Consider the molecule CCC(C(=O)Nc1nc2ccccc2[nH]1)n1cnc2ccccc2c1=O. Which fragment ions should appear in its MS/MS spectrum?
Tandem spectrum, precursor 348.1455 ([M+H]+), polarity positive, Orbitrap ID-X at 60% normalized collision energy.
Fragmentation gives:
41.038,4
104.049,3
129.044,21
134.071,27
144.081,3
147.055,10
159.055,4
187.087,100
